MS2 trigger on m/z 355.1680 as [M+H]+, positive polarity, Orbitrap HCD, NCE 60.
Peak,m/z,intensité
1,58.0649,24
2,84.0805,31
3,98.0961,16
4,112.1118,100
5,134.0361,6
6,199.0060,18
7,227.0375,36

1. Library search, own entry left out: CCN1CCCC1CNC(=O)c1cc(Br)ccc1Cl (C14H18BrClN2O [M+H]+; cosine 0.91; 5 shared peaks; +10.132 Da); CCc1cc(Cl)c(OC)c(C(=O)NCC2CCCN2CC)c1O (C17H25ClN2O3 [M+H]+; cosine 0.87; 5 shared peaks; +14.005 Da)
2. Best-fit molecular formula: C17H26N2O4S
3. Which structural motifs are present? amide, sulfone, methoxy, tertiary amine, benzene ring, pyrrolidine
4. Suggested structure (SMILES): CCN1CCCC1CNC(=O)c1cc(S(=O)(=O)CC)ccc1OC
5. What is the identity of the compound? Sultopride
